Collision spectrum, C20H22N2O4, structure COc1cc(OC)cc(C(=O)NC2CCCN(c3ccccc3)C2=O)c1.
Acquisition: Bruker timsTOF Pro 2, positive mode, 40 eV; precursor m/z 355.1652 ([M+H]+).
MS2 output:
174.0924(4) [C11H12NO+]  165.0552(100) [C9H9O3+]  146.0969(19) [C10H12N+]  137.0605(60) [C8H9O2+]  122.0365(28) [C7H6O2+]  109.0654(5) [C7H9O+]  107.0495(10) [C7H7O+]  106.0655(6) [C7H8N+]
77.0389(7) [C6H5+]
